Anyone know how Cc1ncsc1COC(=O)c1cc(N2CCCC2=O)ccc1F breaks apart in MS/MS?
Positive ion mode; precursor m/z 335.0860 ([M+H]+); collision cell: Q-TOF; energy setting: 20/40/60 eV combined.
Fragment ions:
- W 0-5%: 114.0179	150.0357 [C8H5FNO+]	178.0670 [C10H9FNO+]
- M 5-30%: 85.0112	206.0617 [C11H9FNO2+]	335.0869 [C16H16FN2O3S+]
- S 30-100%: 112.0221 [C5H6NS+]
